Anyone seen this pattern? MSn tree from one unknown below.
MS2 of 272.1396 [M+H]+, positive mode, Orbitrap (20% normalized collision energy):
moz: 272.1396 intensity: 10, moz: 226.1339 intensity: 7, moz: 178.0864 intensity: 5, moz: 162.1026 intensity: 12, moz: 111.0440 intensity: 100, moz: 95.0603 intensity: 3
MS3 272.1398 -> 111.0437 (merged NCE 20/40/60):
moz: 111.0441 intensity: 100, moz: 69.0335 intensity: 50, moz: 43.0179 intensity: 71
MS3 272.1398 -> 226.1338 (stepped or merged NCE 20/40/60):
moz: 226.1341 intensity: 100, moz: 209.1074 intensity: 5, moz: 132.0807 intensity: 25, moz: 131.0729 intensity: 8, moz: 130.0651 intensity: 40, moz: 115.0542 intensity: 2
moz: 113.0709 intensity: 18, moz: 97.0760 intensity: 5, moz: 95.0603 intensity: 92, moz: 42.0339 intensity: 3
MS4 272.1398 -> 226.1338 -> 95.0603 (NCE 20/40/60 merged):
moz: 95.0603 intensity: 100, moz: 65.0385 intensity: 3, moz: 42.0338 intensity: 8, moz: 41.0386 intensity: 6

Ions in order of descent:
C15H18N3O2+ -(C9H11N3)-> C6H7O2+
C15H18N3O2+ -(CH2O2)-> C14H16N3+
Question: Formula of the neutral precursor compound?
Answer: C15H17N3O2
Question: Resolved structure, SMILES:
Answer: CC1=C(C(=O)N(C)Cc2nc3ccccc3[nH]2)CCO1
